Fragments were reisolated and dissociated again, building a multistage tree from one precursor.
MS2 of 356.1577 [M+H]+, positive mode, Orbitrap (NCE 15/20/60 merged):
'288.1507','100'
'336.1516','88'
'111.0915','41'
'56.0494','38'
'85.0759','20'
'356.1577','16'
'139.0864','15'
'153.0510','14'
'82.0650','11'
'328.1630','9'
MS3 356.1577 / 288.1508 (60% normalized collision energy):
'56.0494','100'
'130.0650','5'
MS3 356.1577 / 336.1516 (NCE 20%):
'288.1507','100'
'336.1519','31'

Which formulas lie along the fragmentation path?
C17H21F3N3O2+, minus CH2F2O gives C16H19FN3O+
C17H21F3N3O2+, minus FH gives C17H20F2N3O2+
Question: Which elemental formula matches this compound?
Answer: C17H20F3N3O2
Question: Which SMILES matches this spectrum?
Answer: O=C1CN(C2CN(C(=O)CCc3ccc(C(F)(F)F)cc3)C2)CCN1
